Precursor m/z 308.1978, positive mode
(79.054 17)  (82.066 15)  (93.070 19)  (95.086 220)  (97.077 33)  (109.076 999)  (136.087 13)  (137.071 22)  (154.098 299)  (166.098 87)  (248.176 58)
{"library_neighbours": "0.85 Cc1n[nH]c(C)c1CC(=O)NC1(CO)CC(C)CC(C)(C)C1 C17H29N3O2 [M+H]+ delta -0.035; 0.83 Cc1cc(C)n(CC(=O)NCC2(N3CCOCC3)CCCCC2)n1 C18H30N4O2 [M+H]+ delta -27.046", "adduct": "[M+H]+", "candidate_formulas": "C14H30NO4P (-2.3 ppm), C16H25N3O3 (+3.0 ppm), C14H27F2N3S (+3.7 ppm), C10H26N7O2P (+6.4 ppm), C11H23F2N7O (-8.8 ppm); 14 CHNOPSFCl formulas within 10 ppm", "formula": "C16H25N3O3", "name": "methyl 1-{[2-(3,5-dimethyl-1H-pyrazol-1-yl)acetamido]methyl}cyclohexane-1-carboxylate", "smiles": "COC(=O)C1(CNC(=O)Cn2nc(C)cc2C)CCCCC1", "instrument": "Bruker timsTOF Pro 2", "collision_energy": "40 eV", "ccs": "175.5"}
